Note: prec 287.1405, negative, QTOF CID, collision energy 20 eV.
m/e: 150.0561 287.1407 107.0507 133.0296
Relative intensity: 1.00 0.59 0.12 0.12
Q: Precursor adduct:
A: [M-H]-
Q: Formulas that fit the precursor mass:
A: C16H20N2O3 (+1.3 ppm), C12H24F3O2P (+4.1 ppm), C15H25ClO3 (-5.0 ppm), C14H19F3N2O (+9.8 ppm); 20 CHNOPSFCl formulas within 10 ppm
Q: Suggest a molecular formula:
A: C16H20N2O3
Q: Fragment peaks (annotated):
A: 150.0561 C8H8NO2-; 133.0296 C8H5O2-; 107.0507 C7H7O-
Q: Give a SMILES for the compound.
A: CC1CC1N1CC(NC(=O)Cc2ccccc2O)CC1=O
